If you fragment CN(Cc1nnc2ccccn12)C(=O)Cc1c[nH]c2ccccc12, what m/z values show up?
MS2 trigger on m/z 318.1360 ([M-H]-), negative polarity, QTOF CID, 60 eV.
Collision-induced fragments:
Dominant [> 30 %] at m/z 91.0297; 118.0418 [C6H4N3-].
Intermediate [5–30 %] at m/z 116.0514 [C8H6N-]; 141.0456 [C9H5N2-].
Minor [≤ 5 %] at m/z 116.0558; 128.0504 [C9H6N-]; 128.0553; 132.0586.
